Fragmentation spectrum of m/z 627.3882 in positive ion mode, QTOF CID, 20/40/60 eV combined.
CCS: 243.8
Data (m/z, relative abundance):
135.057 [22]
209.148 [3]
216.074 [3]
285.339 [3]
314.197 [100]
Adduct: [2M+H]+
Formula: C17H23N5O
Fragments: 314.197 C17H24N5O+
Groups: amide, pyridine, piperidine, imidazole
Smiles: CC1CCN(C(=O)c2ccc(N(C)Cc3ncc[nH]3)nc2)CC1
Name: N-[(1H-imidazol-2-yl)methyl]-N-methyl-5-(4-methylpiperidine-1-carbonyl)pyridin-2-amine
